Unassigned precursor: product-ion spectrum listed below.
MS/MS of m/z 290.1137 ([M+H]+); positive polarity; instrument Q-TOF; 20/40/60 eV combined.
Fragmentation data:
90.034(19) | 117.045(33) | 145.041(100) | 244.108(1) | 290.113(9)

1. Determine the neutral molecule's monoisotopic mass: 289.1063
2. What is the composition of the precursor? C14H16N3O4+
3. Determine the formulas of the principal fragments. 145.041 C8H5N2O+; 117.045 C7H5N2+
4. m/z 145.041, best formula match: C8H5N2O+
5. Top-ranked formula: C14H15N3O4
6. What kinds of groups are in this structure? carboxylic acid, amide, methoxy, benzene ring, pyrrolidine, pyrazole
7. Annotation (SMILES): COC1(C(=O)O)CCN(C(=O)c2ccc3[nH]ncc3c2)C1
